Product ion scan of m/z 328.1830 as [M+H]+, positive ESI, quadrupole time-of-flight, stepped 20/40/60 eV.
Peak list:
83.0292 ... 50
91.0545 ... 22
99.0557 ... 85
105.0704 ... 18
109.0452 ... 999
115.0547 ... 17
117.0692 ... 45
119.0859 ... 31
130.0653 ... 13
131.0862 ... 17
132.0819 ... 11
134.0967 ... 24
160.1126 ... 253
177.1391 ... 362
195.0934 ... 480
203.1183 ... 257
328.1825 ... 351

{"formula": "C19H22FN3O", "smiles": "O=C(NCCN1CCc2ccccc2C1)NCc1ccccc1F", "name": "3-[(2-fluorophenyl)methyl]-1-[2-(1,2,3,4-tetrahydroisoquinolin-2-yl)ethyl]urea"}
